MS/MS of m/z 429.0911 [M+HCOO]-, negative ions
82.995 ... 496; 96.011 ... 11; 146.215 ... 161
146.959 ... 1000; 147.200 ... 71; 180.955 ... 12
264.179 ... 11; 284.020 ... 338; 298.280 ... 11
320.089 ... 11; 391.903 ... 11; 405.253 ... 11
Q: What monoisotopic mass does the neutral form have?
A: 384.0926
Q: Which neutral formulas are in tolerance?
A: C14H19ClF6O3 (+0.5 ppm), C15H20N4O4S2 (+0.8 ppm), C10H15ClF6N6O (+7.5 ppm), C18H13F5N2O2 (+8.3 ppm), C12H21F5N2O2S2 (-9.3 ppm); 180 CHNOPSFCl formulas within 10 ppm
Q: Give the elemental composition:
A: C15H20N4O4S2
Q: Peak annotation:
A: 146.959 C4H3O2S2-, 82.995 C4H3S-
Q: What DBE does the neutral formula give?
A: 8
Q: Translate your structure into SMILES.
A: CC(=O)NC(C)(C)c1noc(C2CCCN2S(=O)(=O)c2cccs2)n1
Q: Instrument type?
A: Bruker timsTOF Pro 2
Q: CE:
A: stepped 20/40/60 eV
Q: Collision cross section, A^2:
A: 187.2
